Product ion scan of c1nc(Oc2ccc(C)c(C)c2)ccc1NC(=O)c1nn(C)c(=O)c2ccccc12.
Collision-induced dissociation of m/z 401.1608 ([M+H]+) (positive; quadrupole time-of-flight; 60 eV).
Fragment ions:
77.039/19 <C6H5+>
79.055/21 <C6H7+>
103.055/17 <C8H7+>
105.070/55 <C8H9+>
130.029/21 <C8H4NO+>
137.035/10 <C6H5N2O2+>
198.081/10 <C12H10N2O+>
241.098/100 <C14H13N2O2+>
CCS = 208.4
